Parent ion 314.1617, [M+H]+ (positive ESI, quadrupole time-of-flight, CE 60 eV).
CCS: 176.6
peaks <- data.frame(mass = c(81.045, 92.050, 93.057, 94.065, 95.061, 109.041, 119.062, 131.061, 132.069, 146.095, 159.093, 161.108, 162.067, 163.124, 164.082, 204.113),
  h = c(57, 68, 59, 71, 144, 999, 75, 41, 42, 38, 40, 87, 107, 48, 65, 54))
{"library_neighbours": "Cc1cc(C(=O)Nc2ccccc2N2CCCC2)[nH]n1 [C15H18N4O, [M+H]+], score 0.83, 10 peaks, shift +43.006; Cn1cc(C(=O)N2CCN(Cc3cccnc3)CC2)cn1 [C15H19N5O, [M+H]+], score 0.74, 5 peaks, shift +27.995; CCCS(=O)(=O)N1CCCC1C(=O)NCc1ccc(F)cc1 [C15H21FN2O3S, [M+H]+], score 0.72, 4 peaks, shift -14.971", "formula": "C16H19N5O2", "fragments": "162.067 C8H8N3O+; 161.108 C10H13N2+; 119.062 C7H7N2+; 109.041 C5H5N2O+; 94.065 C6H8N+", "smiles": "Cc1c[nH]nc1C(=O)Nc1cc(C(N)=O)ccc1N1CCCC1", "name": "N-[5-carbamoyl-2-(pyrrolidin-1-yl)phenyl]-4-methyl-1H-pyrazole-3-carboxamide"}
